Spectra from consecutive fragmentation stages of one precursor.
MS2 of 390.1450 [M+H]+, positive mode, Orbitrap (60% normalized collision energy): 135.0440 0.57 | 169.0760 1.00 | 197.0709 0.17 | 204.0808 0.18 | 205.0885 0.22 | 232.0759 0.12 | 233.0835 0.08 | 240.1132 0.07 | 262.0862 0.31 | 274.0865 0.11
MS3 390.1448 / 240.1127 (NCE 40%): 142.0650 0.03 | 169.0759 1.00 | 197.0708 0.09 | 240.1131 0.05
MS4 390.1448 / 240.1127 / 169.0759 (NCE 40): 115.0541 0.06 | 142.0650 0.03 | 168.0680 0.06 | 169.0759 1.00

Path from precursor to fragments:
C22H20N3O4+, minus C8H6O3 gives C14H14N3O+, minus C3H5NO gives C11H9N2+
{"formula": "C22H19N3O4", "smiles": "CN1CC(=O)N2C(Cc3c([nH]c4ccccc34)C2c2ccc3c(c2)OCO3)C1=O", "name": "Tadalafil"}
